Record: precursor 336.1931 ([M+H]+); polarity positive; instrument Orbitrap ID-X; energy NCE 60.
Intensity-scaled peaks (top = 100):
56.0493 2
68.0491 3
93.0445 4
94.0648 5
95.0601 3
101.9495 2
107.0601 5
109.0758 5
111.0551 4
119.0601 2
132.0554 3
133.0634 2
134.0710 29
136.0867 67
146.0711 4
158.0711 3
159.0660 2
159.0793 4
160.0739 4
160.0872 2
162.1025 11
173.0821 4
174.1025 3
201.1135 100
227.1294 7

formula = C18H21N7
groups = aniline nitrogen; piperazine; pyrazole; pyrimidine
smiles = Cc1ccnc(N2CCN(c3nccn4nc(C5CC5)cc34)CC2)n1
